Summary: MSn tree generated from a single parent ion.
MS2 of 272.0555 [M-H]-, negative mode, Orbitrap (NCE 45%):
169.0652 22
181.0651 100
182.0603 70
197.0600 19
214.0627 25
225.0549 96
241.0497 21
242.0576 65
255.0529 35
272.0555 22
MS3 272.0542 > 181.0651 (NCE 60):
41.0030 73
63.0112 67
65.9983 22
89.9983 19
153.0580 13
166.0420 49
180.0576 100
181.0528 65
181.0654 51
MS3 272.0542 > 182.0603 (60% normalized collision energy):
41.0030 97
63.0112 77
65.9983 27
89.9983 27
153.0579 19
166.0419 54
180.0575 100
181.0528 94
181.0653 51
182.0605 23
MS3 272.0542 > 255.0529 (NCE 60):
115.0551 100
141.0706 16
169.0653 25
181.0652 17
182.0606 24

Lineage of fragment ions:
C14H10NO5- -(CHNO4)-> C13H9O-
C14H10NO5- -(HO)-> C14H9NO4-
{"formula": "C14H11NO5", "class": "Benzene and substituted derivatives / Benzophenones", "smiles": "Cc1ccc(C(=O)c2cc(O)c(O)c([N+](=O)[O-])c2)cc1", "name": "Tolcapone"}
